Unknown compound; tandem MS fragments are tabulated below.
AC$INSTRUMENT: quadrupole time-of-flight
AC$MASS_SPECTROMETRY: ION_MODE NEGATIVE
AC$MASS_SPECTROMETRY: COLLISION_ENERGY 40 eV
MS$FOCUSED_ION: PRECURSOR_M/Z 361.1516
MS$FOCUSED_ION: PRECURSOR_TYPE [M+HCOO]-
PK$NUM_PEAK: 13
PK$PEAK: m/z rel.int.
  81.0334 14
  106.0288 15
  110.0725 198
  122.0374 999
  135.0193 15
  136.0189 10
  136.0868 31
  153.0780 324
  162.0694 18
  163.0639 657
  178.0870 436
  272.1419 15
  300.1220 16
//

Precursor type [M+HCOO]-; M(neutral) = 361.1516 - 44.9982 = 316.1534 Da.
Elemental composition C16H20N4O3 (-0.5 ppm, RDBE 9), picked from 37 formulas within 10 ppm.
My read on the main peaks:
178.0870 C10H12NO2-, loss of C7H9N3O3
163.0639 C7H7N4O-, loss of C10H14O4
153.0780 C6H9N4O-, loss of C11H12O4
122.0374 C5H4N3O-, loss of C12H17NO4
110.0725 C5H8N3-, loss of C12H13NO5
Bond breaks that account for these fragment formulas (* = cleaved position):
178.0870 *NC1COc2c(cccc2OC)C1
163.0639 *C(*)NC(=O)Nc1cnn(CC)c1
153.0780 *NC(=O)Nc1cnn(CC)c1
122.0374 *Cn1cc(NC(*)=O)cn1
Solution: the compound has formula C16H20N4O3 and SMILES C1Oc2c(cccc2OC)CC1NC(=O)Nc1cnn(CC)c1.
